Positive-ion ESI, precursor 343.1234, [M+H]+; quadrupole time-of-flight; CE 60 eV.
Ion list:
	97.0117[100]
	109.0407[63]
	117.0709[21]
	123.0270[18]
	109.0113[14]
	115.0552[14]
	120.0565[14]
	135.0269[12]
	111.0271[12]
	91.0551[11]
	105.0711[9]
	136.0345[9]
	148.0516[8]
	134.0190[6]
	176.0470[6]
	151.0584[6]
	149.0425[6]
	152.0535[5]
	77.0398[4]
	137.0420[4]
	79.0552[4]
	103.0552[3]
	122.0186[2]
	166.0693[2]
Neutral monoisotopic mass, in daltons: 342.1150. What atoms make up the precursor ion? C17H19N4O2S+. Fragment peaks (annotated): 123.0270 C7H7S+, 109.0407 C5H5N2O+, 97.0117 C5H5S+. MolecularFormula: C17H18N4O2S. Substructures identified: amide, piperidine, thiophene, pyrazole. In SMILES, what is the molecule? C1CC(c2ccsc2)CCN1C(=O)c1cc(-c2ccn(C)n2)on1. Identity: 1-[5-(1-methyl-1H-pyrazol-3-yl)-1,2-oxazole-3-carbonyl]-4-(thiophen-3-yl)piperidine.
